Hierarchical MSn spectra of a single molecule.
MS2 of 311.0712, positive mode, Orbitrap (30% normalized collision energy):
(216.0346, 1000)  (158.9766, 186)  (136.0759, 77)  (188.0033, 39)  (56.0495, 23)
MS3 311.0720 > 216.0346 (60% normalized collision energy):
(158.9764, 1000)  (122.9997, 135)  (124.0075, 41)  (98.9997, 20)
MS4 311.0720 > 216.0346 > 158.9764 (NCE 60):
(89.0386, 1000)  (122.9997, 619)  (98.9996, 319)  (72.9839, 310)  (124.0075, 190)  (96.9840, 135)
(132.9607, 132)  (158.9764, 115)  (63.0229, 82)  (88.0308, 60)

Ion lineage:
C15H17Cl2N2O+ -(C5H5NO)-> C10H12Cl2N+ -(C3H7N)-> C7H5Cl2+
1. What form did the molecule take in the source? [M+H]+
2. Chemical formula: C15H16Cl2N2O
3. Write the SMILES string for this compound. C(CCNCc1cccc(Cl)c1Cl)Oc1ccccn1
